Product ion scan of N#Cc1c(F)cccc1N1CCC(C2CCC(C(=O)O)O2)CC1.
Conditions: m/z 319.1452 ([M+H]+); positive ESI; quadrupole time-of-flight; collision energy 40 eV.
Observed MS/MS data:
peaks:
  - [147.036, 6, "C8H4FN2+"]
  - [149.052, 100, "C8H6FN2+"]
  - [163.067, 11, "C9H8FN2+"]
  - [175.067, 7, "C10H8FN2+"]
  - [186.072, 15, "C12H9FN+"]
  - [212.087, 6, "C14H11FN+"]
  - [255.129, 6, "C16H16FN2+"]
  - [273.140, 14, "C16H18FN2O+"]
Ion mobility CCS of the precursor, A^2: 163.6
